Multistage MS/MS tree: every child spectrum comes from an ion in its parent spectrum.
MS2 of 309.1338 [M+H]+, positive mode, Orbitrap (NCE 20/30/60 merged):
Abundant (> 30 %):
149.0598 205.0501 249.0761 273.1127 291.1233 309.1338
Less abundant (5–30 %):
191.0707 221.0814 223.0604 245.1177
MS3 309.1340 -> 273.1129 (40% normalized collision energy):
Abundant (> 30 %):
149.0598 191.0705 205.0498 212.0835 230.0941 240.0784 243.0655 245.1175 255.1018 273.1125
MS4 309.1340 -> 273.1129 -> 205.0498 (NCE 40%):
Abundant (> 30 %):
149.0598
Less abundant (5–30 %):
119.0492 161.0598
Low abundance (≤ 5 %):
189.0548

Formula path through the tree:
C16H21O6+ -(H4O2)-> C16H17O4+ -(C5H8)-> C11H9O4+
FORMULA: C16H20O6
CLASS: Isocoumarins and derivatives
SMILES: COc1cc(OC)c2c(=O)oc(CC(O)CC(C)O)cc2c1
